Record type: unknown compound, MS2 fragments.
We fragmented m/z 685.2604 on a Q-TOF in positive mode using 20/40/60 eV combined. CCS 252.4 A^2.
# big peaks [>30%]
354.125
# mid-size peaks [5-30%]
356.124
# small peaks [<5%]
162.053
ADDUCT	[2M+Na]+
FORMULA	C17H21N3O2S
SMILES	O=C(CN1CCCCC1=O)NCCCc1nc2ccccc2s1
